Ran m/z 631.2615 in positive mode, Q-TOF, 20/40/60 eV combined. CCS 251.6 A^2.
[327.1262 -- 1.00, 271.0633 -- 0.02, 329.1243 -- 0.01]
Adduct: [2M+Na]+
Neutral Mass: 304.1358
Formula: C15H20N4OS
Smiles: N(C)(C(=O)c1cc(C2CC2)n(C(C)(C)C)n1)c1nccs1
